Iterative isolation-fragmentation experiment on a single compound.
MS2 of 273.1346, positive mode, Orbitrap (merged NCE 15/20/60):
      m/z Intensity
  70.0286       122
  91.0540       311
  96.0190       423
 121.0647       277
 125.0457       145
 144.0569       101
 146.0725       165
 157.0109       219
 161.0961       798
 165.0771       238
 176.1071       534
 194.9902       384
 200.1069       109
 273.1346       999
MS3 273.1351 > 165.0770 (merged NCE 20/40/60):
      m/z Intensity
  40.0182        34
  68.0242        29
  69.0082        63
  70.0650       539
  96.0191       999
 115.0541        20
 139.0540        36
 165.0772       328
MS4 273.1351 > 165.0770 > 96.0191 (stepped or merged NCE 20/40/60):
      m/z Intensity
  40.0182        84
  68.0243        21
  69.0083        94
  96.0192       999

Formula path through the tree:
C14H17N4O2+ -(C7H8O)-> C7H9N4O+ -(C4H7N)-> C3H2N3O+
Q: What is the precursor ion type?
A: [M+H]+
Q: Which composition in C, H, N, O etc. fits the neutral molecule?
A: C14H16N4O2
Q: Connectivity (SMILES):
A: COc1ccc(C2CCN(C(=O)c3cn[nH]n3)C2)cc1
